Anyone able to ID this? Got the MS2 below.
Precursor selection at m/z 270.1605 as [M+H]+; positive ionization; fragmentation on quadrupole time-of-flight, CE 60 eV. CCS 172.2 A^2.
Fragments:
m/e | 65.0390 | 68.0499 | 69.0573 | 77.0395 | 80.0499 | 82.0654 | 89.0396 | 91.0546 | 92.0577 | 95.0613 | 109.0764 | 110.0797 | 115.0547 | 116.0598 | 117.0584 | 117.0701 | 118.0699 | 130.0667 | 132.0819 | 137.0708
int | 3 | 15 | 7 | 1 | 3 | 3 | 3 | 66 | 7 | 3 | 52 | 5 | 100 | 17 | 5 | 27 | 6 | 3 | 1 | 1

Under [M+H]+, neutral M equals 270.1605 - 1.0073 = 269.1532 Da.
formula_candidates=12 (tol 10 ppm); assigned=C16H19N3O; error=+1.5 ppm; rdbe=9
MS2 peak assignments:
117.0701 C9H9+, loss of C7H11N3O
115.0547 C9H7+, loss of C7H13N3O
109.0764 C6H9N2+, loss of C10H11NO
91.0546 C7H7+, loss of C9H13N3O; benzyl/tropylium
68.0499 C4H6N+, loss of C12H14N2O
Observed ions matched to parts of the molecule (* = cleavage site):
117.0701 *Cc1ccccc1C(*)C
115.0547 *Cc1ccccc1C(*)C
109.0764 *Cc1c(C)n[nH]c1C
91.0546 *Cc1ccccc1*
Match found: C16H19N3O / Cc1n[nH]c(C)c1CC(=O)N1Cc2ccccc2C1C
